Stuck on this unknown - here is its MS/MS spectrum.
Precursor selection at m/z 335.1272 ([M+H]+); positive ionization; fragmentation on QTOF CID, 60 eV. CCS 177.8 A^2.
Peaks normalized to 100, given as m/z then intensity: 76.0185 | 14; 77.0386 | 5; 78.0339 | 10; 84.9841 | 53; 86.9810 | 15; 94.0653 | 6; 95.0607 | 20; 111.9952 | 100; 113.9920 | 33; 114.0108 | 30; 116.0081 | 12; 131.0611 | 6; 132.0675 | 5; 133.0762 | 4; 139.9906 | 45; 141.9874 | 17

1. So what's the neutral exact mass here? 334.1197
2. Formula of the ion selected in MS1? C16H20ClN4O2+
3. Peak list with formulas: 139.9906 C6H3ClNO+; 114.0108 C5H5ClN+; 111.9952 C5H3ClN+
4. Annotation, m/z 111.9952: C5H3ClN+
5. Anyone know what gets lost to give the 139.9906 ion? C10H17N3O
6. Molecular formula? C16H19ClN4O2
7. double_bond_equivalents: 9
8. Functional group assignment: amide, methoxy, pyridine, pyrrolidine, pyrazole, aryl chloride
9. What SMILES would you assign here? COCC1CN(C(=O)c2ccncc2Cl)CC1c1cnn(C)c1
